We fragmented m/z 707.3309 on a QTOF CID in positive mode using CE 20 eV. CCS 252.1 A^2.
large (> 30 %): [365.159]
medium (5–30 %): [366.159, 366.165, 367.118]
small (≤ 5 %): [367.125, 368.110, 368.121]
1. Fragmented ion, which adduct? [2M+Na]+
2. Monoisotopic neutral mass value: 342.1692
3. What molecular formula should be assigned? C18H22N4O3
4. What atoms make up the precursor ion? C36H44N8NaO6+
5. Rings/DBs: 10
